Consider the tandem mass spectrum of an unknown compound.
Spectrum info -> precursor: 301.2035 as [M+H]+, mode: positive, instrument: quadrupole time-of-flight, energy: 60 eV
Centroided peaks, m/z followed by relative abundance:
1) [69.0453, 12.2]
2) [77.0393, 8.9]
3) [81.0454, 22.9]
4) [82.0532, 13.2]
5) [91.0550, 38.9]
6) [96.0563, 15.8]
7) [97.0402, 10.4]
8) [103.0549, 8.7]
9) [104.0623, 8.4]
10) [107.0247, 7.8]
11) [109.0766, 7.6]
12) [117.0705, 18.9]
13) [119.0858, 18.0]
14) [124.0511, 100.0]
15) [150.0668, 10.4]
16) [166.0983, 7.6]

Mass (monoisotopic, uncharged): 300.1950
Precursor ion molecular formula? C17H25N4O+
Identify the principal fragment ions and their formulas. 124.0511 C5H6N3O+, 91.0550 C7H7+, 81.0454 C4H5N2+
What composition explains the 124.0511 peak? C5H6N3O+
What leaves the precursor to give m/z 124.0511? C12H19N
Diagnostic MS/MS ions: 91.0550 = benzyl/tropylium, 77.0393 = phenyl
What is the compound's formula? C17H24N4O
What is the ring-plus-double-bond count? 8
Functional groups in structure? urea; benzene ring; pyrazole
Please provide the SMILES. Cc1ccccc1CCNC(=O)Nc1cn(C)nc1C(C)C
